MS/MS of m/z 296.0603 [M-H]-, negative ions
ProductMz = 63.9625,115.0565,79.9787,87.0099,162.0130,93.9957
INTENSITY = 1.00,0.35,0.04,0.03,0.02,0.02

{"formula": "C13H15NO5S", "fragments": "115.0565 C9H7-; 63.9625 O2S-", "smiles": "O=C(O)C1(O)CN(S(=O)(=O)C2Cc3ccccc3C2)C1", "instrument": "Bruker timsTOF Pro 2", "collision_energy": "60 eV", "ccs": "164.5"}
